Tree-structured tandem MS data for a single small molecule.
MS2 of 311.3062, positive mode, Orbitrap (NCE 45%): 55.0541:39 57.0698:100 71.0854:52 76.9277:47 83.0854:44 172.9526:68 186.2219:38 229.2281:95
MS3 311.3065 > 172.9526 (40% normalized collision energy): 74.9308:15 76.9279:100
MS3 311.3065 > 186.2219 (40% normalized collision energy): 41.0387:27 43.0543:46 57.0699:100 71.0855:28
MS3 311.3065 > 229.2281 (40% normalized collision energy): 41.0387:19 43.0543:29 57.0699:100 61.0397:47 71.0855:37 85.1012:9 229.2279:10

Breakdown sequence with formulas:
C19H39N2O+ -(C7H11NO)-> C12H28N+
C19H39N2O+ -(C6H10)-> C13H29N2O+
Give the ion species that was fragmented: [M+H]+
Neutral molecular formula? C19H38N2O
Assign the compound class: Ureas
Exam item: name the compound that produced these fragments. 1-cyclohexyl-3-dodecylurea
Molecular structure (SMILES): C(CCCCCCCCCCC)NC(=O)NC1CCCCC1
